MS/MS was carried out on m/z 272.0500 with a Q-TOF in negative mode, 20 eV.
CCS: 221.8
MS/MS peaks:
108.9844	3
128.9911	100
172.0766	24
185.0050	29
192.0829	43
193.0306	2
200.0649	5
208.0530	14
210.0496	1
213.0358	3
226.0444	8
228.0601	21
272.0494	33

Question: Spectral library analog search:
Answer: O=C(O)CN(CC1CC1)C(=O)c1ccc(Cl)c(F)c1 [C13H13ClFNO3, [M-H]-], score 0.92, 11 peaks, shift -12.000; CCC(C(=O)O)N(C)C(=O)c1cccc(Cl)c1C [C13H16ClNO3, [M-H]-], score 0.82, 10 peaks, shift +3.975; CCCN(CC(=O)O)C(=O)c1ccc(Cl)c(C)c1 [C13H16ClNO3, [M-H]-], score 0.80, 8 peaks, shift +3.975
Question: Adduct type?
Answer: [M-H]-
Question: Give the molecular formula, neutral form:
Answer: C12H13ClFNO3
Question: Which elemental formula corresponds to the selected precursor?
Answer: C12H12ClFNO3-
Question: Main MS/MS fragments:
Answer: 228.0601 C11H12ClFNO-; 208.0530 C11H11ClNO-; 192.0829 C11H11FNO-; 172.0766 C11H10NO-; 128.9911 C6H3ClF-
Question: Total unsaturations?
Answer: 6
Question: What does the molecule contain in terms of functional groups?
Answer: carboxylic acid; amide; benzene ring; aryl fluoride; aryl chloride
Question: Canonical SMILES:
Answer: CCC(C(=O)O)N(C)C(=O)c1ccc(Cl)c(F)c1
Question: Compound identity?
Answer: 2-[1-(4-chloro-3-fluorophenyl)-N-methylformamido]butanoic acid
